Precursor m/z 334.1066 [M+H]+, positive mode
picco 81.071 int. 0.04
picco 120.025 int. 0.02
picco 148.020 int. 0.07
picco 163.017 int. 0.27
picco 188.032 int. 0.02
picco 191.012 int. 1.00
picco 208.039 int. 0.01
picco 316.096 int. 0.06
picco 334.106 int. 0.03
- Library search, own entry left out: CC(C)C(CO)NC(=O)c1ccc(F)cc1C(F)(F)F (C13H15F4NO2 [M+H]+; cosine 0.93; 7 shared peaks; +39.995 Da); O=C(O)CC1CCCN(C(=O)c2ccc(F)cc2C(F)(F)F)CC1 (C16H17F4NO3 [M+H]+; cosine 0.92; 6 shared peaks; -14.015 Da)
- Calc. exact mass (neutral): 333.0988
- Formulas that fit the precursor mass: C10H21F2N3O3S2 (+0.3 ppm), C15H15F4NO3 (+1.6 ppm), C13H15N7O2S (-4.4 ppm), C14H21Cl2N3O2 (-5.3 ppm), C10H13F6N5O (-9.3 ppm); 73 CHNOPSFCl formulas within 10 ppm
- Identify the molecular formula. C15H15F4NO3
- Fragment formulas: 191.012 C8H3F4O+; 163.017 C7H3F4+; 148.020 C8H3FNO+
- Common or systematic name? 4-[4-fluoro-2-(trifluoromethyl)benzamido]cyclohexane-1-carboxylic acid
- Proposed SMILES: O=C(NC1CCC(C(=O)O)CC1)c1ccc(F)cc1C(F)(F)F
- Which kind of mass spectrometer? Bruker timsTOF Pro 2
- Which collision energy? 20/40/60 eV combined
- Collision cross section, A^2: 164.8
